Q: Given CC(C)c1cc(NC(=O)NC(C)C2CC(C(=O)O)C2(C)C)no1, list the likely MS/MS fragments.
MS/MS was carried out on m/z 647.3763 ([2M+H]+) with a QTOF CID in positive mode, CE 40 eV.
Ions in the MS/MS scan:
137.099 66
153.067 95
154.120 88
170.093 999
171.104 200
306.181 74
